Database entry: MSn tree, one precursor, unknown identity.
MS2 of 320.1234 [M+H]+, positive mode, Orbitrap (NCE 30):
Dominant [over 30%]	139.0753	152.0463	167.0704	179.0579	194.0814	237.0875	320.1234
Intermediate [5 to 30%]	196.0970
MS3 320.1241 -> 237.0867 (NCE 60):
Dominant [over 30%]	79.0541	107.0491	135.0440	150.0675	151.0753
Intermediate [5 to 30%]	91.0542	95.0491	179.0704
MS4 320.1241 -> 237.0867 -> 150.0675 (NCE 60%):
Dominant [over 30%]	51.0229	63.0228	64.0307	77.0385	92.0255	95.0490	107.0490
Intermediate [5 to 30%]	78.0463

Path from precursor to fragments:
C15H18N3O5+ -(C4H5NO)-> C11H13N2O4+ -(C2H3N2O2)-> C9H10O2+
Give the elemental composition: C15H17N3O5. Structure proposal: COc1cc(OC)c(OC)cc1C=NNC(=O)c1cc(C)on1.
